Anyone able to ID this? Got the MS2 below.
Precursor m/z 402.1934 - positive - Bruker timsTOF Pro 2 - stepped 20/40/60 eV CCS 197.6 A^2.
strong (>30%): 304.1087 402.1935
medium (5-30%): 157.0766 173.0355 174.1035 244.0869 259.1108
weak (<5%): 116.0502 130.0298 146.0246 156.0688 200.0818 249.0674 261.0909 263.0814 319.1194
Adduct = [M+H]+
Formula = C23H23N5O2
Smiles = c1ccc(NC(=O)c2ccccc2-c2nc(C(C)(C)C)no2)cc1-c1nccn1C
